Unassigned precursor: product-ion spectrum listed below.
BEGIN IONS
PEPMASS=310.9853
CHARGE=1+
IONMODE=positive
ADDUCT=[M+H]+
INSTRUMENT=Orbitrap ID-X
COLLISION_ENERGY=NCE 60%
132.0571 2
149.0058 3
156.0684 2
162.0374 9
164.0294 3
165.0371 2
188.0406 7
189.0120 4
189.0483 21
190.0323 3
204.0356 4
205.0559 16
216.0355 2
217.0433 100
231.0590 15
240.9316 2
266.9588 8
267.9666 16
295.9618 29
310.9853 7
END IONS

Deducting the [M+H]+ adduct from the precursor gives 310.9853 - 1.0073 = 309.9780 Da.
The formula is C12H11BrN2OS (+1.5 ppm, RDBE 8).
Key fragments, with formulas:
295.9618 C11H9BrN2OS+, loss of a methyl radical (CH3)
267.9666 C10H9BrN2S+, loss of C2H3O
231.0590 C12H11N2OS+, loss of hydrogen bromide (BrH)
217.0433 C11H9N2OS+, loss of CH3Br
189.0483 C10H9N2S+, loss of C2H3BrO
Fragment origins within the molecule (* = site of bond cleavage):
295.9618 *Oc1ccc(C2=CSC3=NCCN23)cc1Br
231.0590 *c1cc(C2=CSC3=NCCN23)ccc1OC
217.0433 *Oc1ccc(C2=CSC3=NCCN23)cc1*
The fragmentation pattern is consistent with c1cc(OC)c(Br)cc1C1=CSC2=NCCN12, formula C12H11BrN2OS.
